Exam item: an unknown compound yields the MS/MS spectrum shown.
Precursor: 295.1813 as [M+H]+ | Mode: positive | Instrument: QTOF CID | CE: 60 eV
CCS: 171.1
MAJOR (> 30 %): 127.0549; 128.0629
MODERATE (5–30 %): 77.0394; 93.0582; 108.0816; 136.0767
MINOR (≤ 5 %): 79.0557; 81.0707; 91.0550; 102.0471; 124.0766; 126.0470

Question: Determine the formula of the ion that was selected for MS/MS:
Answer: C19H23N2O+
Question: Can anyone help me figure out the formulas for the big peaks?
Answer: 136.0767 C8H10NO+; 128.0629 C10H8+; 127.0549 C10H7+
Question: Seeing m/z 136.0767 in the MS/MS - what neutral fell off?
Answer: C11H13N
Question: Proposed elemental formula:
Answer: C19H22N2O
Question: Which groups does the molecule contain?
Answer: methoxy, secondary amine, benzene ring, pyridine, alkyne
Question: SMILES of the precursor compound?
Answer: C#CCC(NCc1ncc(C)c(OC)c1C)c1ccccc1
